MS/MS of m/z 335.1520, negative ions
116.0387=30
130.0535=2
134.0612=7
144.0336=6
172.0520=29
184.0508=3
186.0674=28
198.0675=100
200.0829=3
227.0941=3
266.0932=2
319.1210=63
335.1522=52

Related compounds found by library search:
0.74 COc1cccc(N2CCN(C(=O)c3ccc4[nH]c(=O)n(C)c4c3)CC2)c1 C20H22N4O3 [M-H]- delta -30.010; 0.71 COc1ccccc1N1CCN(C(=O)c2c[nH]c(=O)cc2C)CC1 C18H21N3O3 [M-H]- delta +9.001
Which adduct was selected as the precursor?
[M-H]-
Anyone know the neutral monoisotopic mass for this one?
336.1586
Possible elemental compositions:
C13H26Cl2N6 (-1.0 ppm), C19H20N4O2 (+1.9 ppm), C16H24N4O2S (-8.1 ppm); 44 CHNOPSFCl formulas within 10 ppm
Anyone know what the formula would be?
C19H20N4O2
What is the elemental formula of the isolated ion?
C19H19N4O2-
What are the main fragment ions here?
319.1210 C18H15N4O2-, 198.0675 C11H8N3O-, 116.0387 C7H4N2-
Rings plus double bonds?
12
Translate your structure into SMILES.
COc1cccc(N2CCN(C(=O)c3ccc4[nH]cnc4c3)CC2)c1
Instrument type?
Bruker timsTOF Pro 2
Which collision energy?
40 eV
Collision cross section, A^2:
191.9
